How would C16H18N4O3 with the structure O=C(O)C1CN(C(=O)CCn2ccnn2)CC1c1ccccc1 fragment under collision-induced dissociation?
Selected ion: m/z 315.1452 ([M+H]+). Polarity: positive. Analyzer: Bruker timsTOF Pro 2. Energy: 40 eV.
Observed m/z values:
>30% at m/z 129.0703 [C10H9+].
5-30% at m/z 246.1126 [C14H16NO3+],172.0761 [C11H10NO+],157.0653 [C11H9O+],145.0652 [C10H9O+],144.0814 [C10H10N+],131.0857 [C10H11+],128.0615 [C10H8+],127.0546 [C10H7+],117.0703 [C9H9+],107.0498,91.0547 [C7H7+].
Ion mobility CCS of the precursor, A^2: 176.6
